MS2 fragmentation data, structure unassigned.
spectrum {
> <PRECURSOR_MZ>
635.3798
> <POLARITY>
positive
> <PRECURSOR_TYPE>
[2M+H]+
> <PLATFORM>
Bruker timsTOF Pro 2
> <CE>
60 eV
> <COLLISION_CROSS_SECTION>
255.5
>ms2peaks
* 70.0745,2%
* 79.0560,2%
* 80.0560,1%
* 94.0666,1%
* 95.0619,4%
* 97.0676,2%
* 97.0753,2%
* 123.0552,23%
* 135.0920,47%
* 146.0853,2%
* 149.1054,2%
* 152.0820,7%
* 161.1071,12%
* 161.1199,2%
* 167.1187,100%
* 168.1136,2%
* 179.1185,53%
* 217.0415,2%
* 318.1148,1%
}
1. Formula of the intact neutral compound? C16H23N5O2
2. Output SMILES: Cc1[nH]nc(C(=O)NCC2CCCOC2c2cnn(C)c2)c1C
